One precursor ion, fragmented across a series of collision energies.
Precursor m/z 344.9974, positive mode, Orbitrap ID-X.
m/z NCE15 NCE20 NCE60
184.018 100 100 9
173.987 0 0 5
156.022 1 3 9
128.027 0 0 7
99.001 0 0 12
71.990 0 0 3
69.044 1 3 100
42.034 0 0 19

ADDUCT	[M+H]+
FRAGMENTS	184.018 C6H6N3O2S+, 42.034 C2H4N+
FORMULA	C12H10Cl2N4O2S
SMILES	Cc1n[nH]c(SCC(=O)Nc2c(Cl)cccc2Cl)nc1=O
